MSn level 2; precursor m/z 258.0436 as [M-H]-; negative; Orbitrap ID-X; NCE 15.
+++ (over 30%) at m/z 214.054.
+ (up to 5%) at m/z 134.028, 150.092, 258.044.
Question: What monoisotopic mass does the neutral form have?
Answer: 259.0514
Question: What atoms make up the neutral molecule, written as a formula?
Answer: C10H13NO5S
Question: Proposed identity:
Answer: 5-methyl-4-(pyrrolidine-1-sulfonyl)furan-2-carboxylic acid
Question: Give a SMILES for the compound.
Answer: Cc1oc(C(=O)O)cc1S(=O)(=O)N1CCCC1
